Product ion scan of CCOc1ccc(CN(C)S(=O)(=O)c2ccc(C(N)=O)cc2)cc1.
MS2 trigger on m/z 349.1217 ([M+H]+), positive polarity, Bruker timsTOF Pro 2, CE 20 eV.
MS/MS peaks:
strong (>30%): 227.050 332.095
medium (5-30%): 184.007 212.038 334.092
weak (<5%): 135.081 229.043 333.092
